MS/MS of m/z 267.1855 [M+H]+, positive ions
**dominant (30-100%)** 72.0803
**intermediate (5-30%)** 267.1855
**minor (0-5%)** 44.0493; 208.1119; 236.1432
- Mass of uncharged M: 266.1783
- Which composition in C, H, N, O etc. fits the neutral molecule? C18H22N2
- Chemical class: Benzazepines / Dibenzazepines
- Translate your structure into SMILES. CNCCCN1c2ccccc2CCc2ccccc21
- Which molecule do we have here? desipramine
- Instrument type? Orbitrap ID-X
- Which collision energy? NCE 20
